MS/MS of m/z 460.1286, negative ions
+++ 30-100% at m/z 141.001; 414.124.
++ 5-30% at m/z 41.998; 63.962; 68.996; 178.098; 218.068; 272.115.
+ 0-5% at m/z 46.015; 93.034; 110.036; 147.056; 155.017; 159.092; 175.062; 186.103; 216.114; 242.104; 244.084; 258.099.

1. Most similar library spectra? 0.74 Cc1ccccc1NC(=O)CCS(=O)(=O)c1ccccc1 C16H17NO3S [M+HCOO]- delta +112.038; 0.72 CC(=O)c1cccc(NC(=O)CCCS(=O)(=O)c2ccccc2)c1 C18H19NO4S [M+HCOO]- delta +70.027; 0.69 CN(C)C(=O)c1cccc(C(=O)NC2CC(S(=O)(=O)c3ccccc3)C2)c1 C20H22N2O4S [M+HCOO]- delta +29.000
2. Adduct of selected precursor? [M+HCOO]-
3. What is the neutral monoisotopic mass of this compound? 415.1314
4. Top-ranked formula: C19H21N5O4S
5. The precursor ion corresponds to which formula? C20H22N5O6S-
6. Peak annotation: 414.124 C19H20N5O4S-; 272.115 C13H14N5O2-; 218.068 C9H8N5O2-; 178.098 C9H12N3O-; 175.062 C8H7N4O-; 141.001 C6H5O2S-; 63.962 O2S-; 41.998 CNO-
7. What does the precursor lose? CH2O2 (formic acid from the adduct) to 414.124
8. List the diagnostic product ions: 41.998 = cyanate
9. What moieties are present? amide, sulfone, benzene ring, pyrazole
10. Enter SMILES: CCC(CS(=O)(=O)c1ccccc1)NC(=O)c1cnn(-c2ccc(=O)[nH]n2)c1C
11. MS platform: Orbitrap ID-X, MSn scans merged into one pseudo-MS2
12. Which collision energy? NCE 15/20/40/60 merged
